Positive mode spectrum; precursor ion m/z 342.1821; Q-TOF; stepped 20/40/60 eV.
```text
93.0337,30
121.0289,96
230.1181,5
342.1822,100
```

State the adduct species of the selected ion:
[M+H]+
Candidate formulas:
C11H25ClFN7O2 (+1.7 ppm), C19H23N3O3 (+2.6 ppm), C18H28ClNO3 (-2.8 ppm), C9H21F2N9O3 (+3.8 ppm), C19H23F4N (-5.4 ppm); 41 CHNOPSFCl formulas within 10 ppm
Which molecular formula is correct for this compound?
C19H23N3O3
The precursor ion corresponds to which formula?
C19H24N3O3+
Annotate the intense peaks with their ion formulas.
230.1181 C14H16NO2+, 121.0289 C7H5O2+, 93.0337 C6H5O+
How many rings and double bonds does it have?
10
Which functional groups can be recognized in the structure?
amide; phenol; benzene ring; pyrrolidine
SMILES:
CC(C)c1noc(C23CCCC2CN(C(=O)c2cccc(O)c2)C3)n1
